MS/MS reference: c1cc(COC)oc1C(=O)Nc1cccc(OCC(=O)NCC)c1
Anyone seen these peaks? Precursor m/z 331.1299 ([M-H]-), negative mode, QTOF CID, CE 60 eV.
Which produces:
111.046 13 C6H7O2-
133.040 14 C7H5N2O-
134.025 100 C7H4NO2-
144.045 18 C9H6NO-
172.040 11 C10H6NO2-
184.041 19 C11H6NO2-
199.027 15 C11H5NO3-
200.035 14 C11H6NO3-
CCS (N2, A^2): 184.0
